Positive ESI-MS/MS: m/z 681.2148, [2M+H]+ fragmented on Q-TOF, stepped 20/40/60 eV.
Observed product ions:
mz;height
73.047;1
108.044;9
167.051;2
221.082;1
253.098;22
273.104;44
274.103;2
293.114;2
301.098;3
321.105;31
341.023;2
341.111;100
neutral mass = 340.1035
precursor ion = C32H31F6N4O6+
fragments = 341.111 C16H16F3N2O3+; 321.105 C16H15F2N2O3+; 273.104 C15H14FN2O2+; 108.044 C6H6NO+
formula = C16H15F3N2O3
rdbe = 9
groups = amide; benzene ring; pyridine; trifluoromethyl
smiles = CC(Oc1ccccc1C(F)(F)F)C(=O)NCc1ccnc(O)c1
